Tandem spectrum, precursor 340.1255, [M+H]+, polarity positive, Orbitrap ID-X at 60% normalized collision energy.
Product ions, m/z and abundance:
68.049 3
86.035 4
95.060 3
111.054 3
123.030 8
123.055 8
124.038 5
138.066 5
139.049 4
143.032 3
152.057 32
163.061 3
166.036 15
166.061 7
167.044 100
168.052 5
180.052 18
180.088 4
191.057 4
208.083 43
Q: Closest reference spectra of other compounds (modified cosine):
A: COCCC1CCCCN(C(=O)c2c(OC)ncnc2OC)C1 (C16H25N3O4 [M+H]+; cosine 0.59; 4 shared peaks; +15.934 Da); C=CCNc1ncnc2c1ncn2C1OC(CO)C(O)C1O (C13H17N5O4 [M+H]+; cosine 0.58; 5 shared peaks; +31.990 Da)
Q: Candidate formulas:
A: C13H17N5O6 (+1.0 ppm), C21H19ClFN (-2.3 ppm), C10H18FN5O7 (-2.4 ppm), C12H21NO10 (+4.9 ppm); 34 CHNOPSFCl formulas within 5 ppm
Q: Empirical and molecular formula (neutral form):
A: C13H17N5O6
Q: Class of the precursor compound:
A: Nucleosides, nucleotides, and analogues > Purine nucleosides
Q: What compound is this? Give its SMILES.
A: C=CCn1c(=O)n(C2OC(CO)C(O)C2O)c2[nH]c(N)nc(=O)c21
